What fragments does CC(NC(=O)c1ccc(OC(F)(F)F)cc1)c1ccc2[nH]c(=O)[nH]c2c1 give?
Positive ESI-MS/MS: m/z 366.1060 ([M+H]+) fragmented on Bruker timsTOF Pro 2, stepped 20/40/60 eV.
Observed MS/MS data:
{366.107, 100} {189.017, 8} {162.070, 30} {161.072, 93} {143.061, 5} {135.055, 5} {133.077, 19} {132.067, 2} {119.073, 5} {118.064, 4} {116.050, 6} {106.066, 5} {104.027, 2} {91.054, 2}
Ion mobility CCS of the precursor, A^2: 197.1
